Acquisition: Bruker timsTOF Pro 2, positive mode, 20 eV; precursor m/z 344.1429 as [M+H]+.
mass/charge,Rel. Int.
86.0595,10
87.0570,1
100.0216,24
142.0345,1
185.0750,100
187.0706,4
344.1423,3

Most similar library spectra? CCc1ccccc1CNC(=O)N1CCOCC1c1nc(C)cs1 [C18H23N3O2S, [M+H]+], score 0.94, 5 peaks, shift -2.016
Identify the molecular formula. C18H21N3O2S
Q: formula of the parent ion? C18H22N3O2S+
Determine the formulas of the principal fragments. 185.0750 C8H13N2OS+, 100.0216 C4H6NS+, 86.0595 C4H8NO+
SMILES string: Cc1csc(C2COCCN2C(=O)NCC2Cc3ccccc32)n1
